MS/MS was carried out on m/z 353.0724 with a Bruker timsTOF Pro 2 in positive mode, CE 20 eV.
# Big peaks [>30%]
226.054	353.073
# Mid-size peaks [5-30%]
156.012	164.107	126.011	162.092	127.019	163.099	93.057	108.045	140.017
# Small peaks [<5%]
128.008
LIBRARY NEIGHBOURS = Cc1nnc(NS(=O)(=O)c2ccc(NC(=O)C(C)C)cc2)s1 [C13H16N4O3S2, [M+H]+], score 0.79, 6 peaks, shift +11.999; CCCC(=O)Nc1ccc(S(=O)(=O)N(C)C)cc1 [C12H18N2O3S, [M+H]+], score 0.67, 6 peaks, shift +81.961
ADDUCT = [M+H]+
FORMULA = C16H17ClN2O3S
PRECURSOR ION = C16H18ClN2O3S+
FRAGMENTS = 226.054 C10H12NO3S+; 164.107 C10H14NO+; 156.012 C6H6NO2S+
SMILES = CCCC(=O)Nc1ccc(S(=O)(=O)Nc2ccc(Cl)cc2)cc1
